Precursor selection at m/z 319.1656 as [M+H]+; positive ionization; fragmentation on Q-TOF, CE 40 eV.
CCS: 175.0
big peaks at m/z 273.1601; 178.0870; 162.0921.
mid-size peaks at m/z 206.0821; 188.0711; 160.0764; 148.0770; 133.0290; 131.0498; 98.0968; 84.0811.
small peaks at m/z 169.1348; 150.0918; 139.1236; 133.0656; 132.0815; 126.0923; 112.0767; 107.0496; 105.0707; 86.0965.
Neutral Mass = 318.1580
Precursor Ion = C17H23N2O4+
Fragments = 273.1601 C16H21N2O2+; 206.0821 C11H12NO3+; 178.0870 C10H12NO2+; 162.0921 C10H12NO+; 131.0498 C9H7O+
Neutral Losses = CH2O2 (formic acid (or H2O + CO)) to 273.1601
Diagnostic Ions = 84.0811 = tetrahydropyridinium (piperidine type)
Formula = C17H22N2O4
Rdbe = 8
Groups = carboxylic acid; amide; tertiary amine; benzene ring; piperidine
Smiles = O=C(O)C1c2ccccc2OCCN1CC(=O)N1CCCCC1
